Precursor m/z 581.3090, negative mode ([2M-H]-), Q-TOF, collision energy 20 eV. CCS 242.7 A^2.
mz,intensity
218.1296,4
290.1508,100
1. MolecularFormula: C15H21N3O3
2. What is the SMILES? CC1CC2CC2CC1C(=O)Nc1ccn(CCC(=O)O)n1
